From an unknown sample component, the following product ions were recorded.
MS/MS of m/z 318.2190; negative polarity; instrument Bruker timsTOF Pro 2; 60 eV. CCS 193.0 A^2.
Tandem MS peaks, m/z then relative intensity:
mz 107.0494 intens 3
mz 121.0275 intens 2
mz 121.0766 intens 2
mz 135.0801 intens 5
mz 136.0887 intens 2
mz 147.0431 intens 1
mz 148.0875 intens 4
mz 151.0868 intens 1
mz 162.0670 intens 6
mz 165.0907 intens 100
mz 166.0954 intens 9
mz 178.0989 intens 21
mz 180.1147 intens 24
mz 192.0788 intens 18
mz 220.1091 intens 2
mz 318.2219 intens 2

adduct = [M-H]-
formula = C18H29N3O2
smiles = O=C(CC1CCCC(C)C1)Nc1cc(C2CCCOC2)nn1C
